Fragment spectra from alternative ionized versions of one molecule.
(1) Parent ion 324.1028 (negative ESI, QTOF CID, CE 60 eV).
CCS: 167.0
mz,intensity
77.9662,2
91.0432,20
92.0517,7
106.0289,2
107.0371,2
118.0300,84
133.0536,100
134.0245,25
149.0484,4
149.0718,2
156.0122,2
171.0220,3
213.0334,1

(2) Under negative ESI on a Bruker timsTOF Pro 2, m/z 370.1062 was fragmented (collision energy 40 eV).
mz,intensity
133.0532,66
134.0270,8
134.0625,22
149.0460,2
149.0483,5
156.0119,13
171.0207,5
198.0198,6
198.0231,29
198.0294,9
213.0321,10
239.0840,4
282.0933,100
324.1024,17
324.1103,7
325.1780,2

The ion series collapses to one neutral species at 325.1101 from 324.1028 as [M-H]-; 325.1080 from 370.1062 as [M+HCOO]-.
Formula	C14H19N3O4S
Fragments	from the [M-H]- precursor, 171.0220 C6H7N2O2S-, 133.0536 C8H7NO-, 118.0300 C7H4NO-, 92.0517 C6H6N-, 91.0432 C6H5N-
Smiles	CC(=O)Nc1ccc(S(=O)(=O)N2CCC(C(N)=O)CC2)cc1
Name	1-(4-acetamidobenzenesulfonyl)piperidine-4-carboxamide
